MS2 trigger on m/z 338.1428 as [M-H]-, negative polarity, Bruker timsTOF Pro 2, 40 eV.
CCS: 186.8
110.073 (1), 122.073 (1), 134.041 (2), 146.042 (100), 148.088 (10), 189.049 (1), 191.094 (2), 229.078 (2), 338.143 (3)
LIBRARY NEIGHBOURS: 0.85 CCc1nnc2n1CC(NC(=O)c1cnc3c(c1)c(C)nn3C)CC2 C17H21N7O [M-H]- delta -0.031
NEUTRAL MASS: 339.1495
FORMULA: C18H18FN5O
SMILES: CCc1nc2n(n1)CC(NC(=O)c1cnc3ccc(F)cc3c1)CC2
